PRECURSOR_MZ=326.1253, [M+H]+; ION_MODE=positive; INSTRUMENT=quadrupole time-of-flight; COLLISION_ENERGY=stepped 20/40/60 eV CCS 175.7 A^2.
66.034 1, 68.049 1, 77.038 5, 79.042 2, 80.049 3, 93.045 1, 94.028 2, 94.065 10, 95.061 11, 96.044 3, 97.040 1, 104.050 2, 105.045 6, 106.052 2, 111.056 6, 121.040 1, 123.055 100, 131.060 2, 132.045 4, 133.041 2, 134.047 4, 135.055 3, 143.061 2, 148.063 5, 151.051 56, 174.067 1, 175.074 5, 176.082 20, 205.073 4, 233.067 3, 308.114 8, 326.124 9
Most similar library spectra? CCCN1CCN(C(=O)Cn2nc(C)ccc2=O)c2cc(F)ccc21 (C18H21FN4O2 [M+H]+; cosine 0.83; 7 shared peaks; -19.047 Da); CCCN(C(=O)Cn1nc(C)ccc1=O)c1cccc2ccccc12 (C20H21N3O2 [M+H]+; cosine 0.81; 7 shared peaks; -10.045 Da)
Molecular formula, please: C16H15N5O3
Annotate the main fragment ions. 308.114 C16H14N5O2+; 176.082 C9H10N3O+; 123.055 C6H7N2O+; 111.056 C5H7N2O+; 105.045 C6H5N2+; 95.061 C5H7N2+; 94.065 C6H8N+; 77.038 C6H5+
Diagnostic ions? 77.038 = phenyl
Predicted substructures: amide; benzene ring
Molecular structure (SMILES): Cc1ccc(=O)n(Cc2nc(CC(=O)Nc3ccccc3)no2)n1
